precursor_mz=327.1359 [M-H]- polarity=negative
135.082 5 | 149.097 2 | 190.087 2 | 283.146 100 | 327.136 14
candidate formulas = C12H26Cl2N4O2 (-0.3 ppm), C15H21FN2O5 (-0.8 ppm), C18H20N2O4 (+2.6 ppm), C8H22Cl2N10 (+7.9 ppm), C15H21F5O2 (-9.1 ppm); 51 CHNOPSFCl formulas within 10 ppm
formula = C18H20N2O4
fragments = 283.146 C17H19N2O2-; 135.082 C9H11O-
rdbe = 10
groups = carboxylic acid, amide, methoxy, benzene ring, pyridine
smiles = O(C)c1cccc(C(C)(C)CNC(=O)c2cccc(C(=O)O)n2)c1
name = 6-{[2-(3-methoxyphenyl)-2-methylpropyl]carbamoyl}pyridine-2-carboxylic acid
instrument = Bruker timsTOF Pro 2
collision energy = 20 eV
ccs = 180.5
